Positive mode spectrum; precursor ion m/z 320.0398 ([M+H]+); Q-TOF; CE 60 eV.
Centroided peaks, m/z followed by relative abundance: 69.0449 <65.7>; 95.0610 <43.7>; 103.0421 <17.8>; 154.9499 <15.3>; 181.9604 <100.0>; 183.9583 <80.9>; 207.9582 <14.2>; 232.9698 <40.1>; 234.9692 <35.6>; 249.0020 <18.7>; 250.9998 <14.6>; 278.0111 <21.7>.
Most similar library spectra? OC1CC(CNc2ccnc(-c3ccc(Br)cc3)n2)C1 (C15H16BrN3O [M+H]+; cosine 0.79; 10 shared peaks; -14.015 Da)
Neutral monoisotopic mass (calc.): 319.0320
Formula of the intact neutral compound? C14H14BrN3O
Precursor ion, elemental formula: C14H15BrN3O+
Rings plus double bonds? 9
Predicted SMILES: OC1CC(Nc2ccnc(-c3ccc(Br)cc3)n2)C1
Compound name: (1s,3s)-3-{[2-(4-bromophenyl)pyrimidin-4-yl]amino}cyclobutan-1-ol
